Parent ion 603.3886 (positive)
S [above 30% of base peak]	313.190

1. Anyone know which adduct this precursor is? [2M+Na]+
2. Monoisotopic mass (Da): 290.1994
3. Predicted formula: C17H26N2O2
4. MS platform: Bruker timsTOF Pro 2
5. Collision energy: 60 eV
6. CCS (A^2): 256.3
